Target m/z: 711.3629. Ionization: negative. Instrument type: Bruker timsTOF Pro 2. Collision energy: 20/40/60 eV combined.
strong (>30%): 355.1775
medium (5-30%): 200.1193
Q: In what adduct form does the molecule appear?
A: [2M-H]-
Q: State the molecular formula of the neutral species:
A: C19H24N4O3
Q: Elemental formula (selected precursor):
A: C38H47N8O6-
Q: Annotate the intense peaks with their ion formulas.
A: 355.1775 C19H23N4O3-; 200.1193 C12H14N3-
Q: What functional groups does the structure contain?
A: carboxylic acid, amide, benzene ring, piperidine
Q: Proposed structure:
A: Cc1nc(C(=O)N2CCCCC2C(=O)O)nn1-c1ccccc1C(C)C
